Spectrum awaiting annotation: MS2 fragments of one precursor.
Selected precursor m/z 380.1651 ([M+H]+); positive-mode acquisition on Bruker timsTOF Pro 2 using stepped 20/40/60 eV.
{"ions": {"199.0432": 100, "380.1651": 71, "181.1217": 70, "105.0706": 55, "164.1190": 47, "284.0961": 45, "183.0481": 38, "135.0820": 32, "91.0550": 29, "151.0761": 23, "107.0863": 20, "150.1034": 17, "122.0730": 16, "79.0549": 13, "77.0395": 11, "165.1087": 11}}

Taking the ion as [M+H]+, the neutral mass is 380.1651 - 1.0073 = 379.1578 Da.
Searched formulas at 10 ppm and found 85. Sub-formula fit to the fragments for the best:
C11H25N9O2S2 +1.5 ppm, 100%
C16H19F2N7O2 +2.6 ppm, 100%
C18H25N3O4S +3.3 ppm, 98%
Both C18H25N3O4S and C11H25N9O2S2 annotate the same product ions, yet the formula is C18H25N3O4S (+3.3 ppm, RDBE 8).
Breaking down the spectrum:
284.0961 C13H18NO4S+, loss of C5H8N2
199.0432 C9H11O3S+, loss of C9H15N3O
183.0481 C9H11O2S+, loss of C9H15N3O2
164.1190 C9H14N3+, loss of C9H12O4S
135.0820 C9H11O+, loss of C9H15N3O3S
105.0706 C8H9+, loss of C10H17N3O4S
91.0550 C7H7+, loss of C11H19N3O4S
Structure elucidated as CCn1cc(C2OCCC2NS(=O)(=O)c2ccc(OC)c(C)c2C)cn1; its formula is C18H25N3O4S.
